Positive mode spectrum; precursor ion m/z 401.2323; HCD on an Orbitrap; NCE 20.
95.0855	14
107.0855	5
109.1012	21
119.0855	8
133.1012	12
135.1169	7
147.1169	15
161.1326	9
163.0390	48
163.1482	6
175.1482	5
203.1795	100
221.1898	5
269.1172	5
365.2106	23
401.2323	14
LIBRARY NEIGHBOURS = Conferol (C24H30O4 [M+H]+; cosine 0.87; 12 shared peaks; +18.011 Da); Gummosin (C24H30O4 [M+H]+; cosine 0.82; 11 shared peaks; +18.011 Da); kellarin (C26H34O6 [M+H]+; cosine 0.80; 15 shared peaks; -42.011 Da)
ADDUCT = [M+H]+
NEUTRAL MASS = 400.2250
FORMULA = C24H32O5
FRAGMENTS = 365.2106 C24H29O3+; 203.1795 C15H23+; 163.0390 C9H7O3+; 147.1169 C11H15+; 109.1012 C8H13+
CLASS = Coumarins and derivatives
NP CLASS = Shikimates and Phenylpropanoids / Coumarins
GROUPS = alcohol, benzene ring
NAME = 7-[(2,6-dihydroxy-2,5,5,8a-tetramethyl-3,4,4a,6,7,8-hexahydro-1H-naphthalen-1-yl)methoxy]chromen-2-one
SMILES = CC1(O)CCC2C(C)(C)C(O)CCC2(C)C1COc1ccc2ccc(=O)oc2c1
